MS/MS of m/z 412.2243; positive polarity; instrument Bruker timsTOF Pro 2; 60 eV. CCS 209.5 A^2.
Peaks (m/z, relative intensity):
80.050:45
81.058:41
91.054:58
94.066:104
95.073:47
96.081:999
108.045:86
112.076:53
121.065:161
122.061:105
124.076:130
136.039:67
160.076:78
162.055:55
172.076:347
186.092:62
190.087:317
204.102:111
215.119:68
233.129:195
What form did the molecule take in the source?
[M+H]+
Proposed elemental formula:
C23H29N3O4
Compound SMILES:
COc1cccc(CN(C)C(=O)CN2CCC(C(=O)Nc3ccccc3O)CC2)c1
